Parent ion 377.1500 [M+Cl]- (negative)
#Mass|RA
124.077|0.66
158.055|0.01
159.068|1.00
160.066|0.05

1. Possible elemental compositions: C17H22N6O2 (+0.5 ppm), C14H28F2N2O3S (+5.1 ppm), C25H23F (+6.5 ppm), C11H27ClN6O4 (+6.9 ppm), C13H28ClFN4O3 (-8.2 ppm); 42 CHNOPSFCl formulas within 10 ppm
2. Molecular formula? C17H22N6O2
3. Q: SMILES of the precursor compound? CNC(=O)C1CCC(NC(=O)Nc2ccc(-n3cccn3)nc2)CC1
4. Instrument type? Bruker timsTOF Pro 2
5. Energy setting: 40 eV
6. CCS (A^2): 194.8
